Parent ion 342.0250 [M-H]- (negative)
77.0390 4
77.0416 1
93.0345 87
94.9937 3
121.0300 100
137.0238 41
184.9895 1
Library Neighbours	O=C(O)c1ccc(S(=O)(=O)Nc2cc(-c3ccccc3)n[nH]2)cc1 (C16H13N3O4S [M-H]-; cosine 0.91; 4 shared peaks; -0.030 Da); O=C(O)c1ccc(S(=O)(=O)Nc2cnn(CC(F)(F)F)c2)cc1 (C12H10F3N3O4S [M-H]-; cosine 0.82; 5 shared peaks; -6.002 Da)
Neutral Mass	343.0326
Formula	C14H11F2NO5S
Precursor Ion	C14H10F2NO5S-
Smiles	COc1c(F)cc(NS(=O)(=O)c2ccc(C(=O)O)cc2)cc1F
Instrument	Bruker timsTOF Pro 2
Collision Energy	60 eV
Ccs	172.4
